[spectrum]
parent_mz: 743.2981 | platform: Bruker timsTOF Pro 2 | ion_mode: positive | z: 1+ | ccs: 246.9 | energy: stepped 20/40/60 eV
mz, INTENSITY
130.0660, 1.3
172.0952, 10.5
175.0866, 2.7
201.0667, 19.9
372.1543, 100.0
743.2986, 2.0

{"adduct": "[2M+H]+", "formula": "C17H20F3N3O3", "smiles": "CC(C)C(NC(=O)NCc1cc(=O)[nH]c2ccccc12)C(O)C(F)(F)F"}
